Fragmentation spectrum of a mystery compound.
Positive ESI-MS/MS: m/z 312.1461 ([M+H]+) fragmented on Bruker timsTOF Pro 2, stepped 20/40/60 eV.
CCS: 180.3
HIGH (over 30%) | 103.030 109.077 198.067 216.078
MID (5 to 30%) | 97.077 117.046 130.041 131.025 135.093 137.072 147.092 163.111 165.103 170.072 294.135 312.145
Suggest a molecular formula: C16H17N5O2
Substructures: amide; nitrile; pyridine; pyrazole
Structure, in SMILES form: c1(C)c(C2OCCC2NC(=O)c2ccc(C#N)cn2)cnn1C
